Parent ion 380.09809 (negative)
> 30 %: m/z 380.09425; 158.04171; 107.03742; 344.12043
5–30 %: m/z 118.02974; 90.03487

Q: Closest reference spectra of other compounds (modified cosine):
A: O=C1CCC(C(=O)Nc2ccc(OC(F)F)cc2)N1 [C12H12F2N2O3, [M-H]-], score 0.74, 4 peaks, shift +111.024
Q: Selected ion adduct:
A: [M+Cl]-
Q: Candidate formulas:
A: C18H17F2N3O2 (-0.6 ppm), C13H18ClF2N7 (+1.9 ppm), C10H24N3O8P (-4.1 ppm), C13H20FN5O3S (+4.6 ppm); 35 CHNOPSFCl formulas within 5 ppm
Q: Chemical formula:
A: C18H17F2N3O2
Q: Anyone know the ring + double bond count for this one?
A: 11
Q: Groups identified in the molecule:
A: urea, benzene ring, indole
Q: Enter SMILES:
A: CCn1cc(NC(=O)Nc2ccc(OC(F)F)cc2)c2ccccc21
Q: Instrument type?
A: Orbitrap ID-X, MSn scans merged into one pseudo-MS2
Q: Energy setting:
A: merged NCE 15/20/40/60
